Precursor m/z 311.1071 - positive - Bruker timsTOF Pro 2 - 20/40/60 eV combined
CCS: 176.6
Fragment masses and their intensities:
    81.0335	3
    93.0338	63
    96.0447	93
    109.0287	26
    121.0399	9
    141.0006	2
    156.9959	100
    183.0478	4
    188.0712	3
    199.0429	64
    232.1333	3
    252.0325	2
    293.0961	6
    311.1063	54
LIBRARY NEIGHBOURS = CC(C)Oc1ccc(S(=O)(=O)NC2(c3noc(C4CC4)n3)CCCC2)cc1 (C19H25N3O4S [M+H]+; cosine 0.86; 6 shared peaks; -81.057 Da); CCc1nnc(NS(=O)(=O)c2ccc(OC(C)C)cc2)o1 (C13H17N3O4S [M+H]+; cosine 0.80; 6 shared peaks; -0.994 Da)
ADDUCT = [M+H]+
CANDIDATE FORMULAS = C22H14O2 (+1.4 ppm), C14H18N2O4S (+3.5 ppm), C12H20F2N2OS2 (+4.2 ppm), C9H16F2N6O2S (-8.2 ppm); 56 CHNOPSFCl formulas within 10 ppm
FORMULA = C14H18N2O4S
SMILES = C(NS(=O)(=O)c1ccc(OC(C)C)cc1)c1ncc(C)o1
